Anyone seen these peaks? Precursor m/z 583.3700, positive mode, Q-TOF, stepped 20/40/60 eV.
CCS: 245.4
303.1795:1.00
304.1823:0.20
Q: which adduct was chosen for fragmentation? [2M+Na]+
neutral_monoisotopic_mass: 280.1899
Neutral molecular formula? C14H24N4O2
Product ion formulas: 303.1795 C14H24N4NaO2+
Elucidated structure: CCCN(CC1CCCCO1)C(=O)Nc1cnn(C)c1
